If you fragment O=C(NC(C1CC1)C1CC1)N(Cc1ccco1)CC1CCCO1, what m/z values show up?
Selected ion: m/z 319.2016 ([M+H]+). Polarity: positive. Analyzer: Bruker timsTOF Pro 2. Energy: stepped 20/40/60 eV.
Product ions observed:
81.035	956	C5H5O+
93.071	25	C7H9+
95.087	140	C7H11+
114.092	44	C6H12NO+
140.108	22	C8H14NO+
182.118	999	C10H16NO2+
319.203	126	C18H27N2O3+
